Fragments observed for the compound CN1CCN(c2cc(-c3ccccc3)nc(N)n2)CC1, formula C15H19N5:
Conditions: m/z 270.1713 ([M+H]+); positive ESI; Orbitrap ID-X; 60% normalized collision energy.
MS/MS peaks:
58.0648	12 C3H8N+
135.0662	33 C6H7N4+
145.0758	6
172.0867	8 C10H10N3+
186.1027	5
213.1136	100 C12H13N4+
239.1298	10 C14H15N4+
270.1720	21 C15H20N5+
